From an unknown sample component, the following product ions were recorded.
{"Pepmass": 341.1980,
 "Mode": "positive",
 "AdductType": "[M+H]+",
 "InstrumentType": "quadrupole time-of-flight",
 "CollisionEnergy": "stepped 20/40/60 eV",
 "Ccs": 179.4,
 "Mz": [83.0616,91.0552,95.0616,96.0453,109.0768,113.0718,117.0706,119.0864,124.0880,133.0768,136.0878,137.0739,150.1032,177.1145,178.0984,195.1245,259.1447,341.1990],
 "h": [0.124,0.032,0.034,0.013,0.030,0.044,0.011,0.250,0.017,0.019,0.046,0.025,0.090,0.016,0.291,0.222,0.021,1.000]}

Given [M+H]+, one obtains M = 341.1980 - 1.0073 = 340.1907 Da.
Mass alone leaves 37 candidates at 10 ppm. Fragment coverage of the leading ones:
C16H25FN4O3 -1.0 ppm, 98%
C19H24N4O2 +2.3 ppm, 98%
C12H21FN10O +6.9 ppm, 98%
C16H28N4O2S -7.6 ppm, 96%
Tie-break: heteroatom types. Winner C19H24N4O2 (+2.3 ppm, RDBE 10); runner-up C16H25FN4O3 needs more element kinds.
What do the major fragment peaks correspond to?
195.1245 C9H15N4O+, loss of C10H10O
178.0984 C9H12N3O+, loss of C10H13NO
150.1032 C8H12N3+, loss of C11H13NO2
119.0864 C9H11+, loss of C10H14N4O2
83.0616 C4H7N2+, loss of C15H18N2O2
The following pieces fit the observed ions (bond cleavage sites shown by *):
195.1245 *NC1CCC(=O)NC1c1cncn1C
178.0984 *C1CCC(=O)NC1c1cncn1C
119.0864 *Cc1cc(C)ccc1C
83.0616 *c1cncn1C
The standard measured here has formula C19H24N4O2 and structure Cc1ccc(C)c(CC(=O)NC2CCC(=O)NC2c2cncn2C)c1.
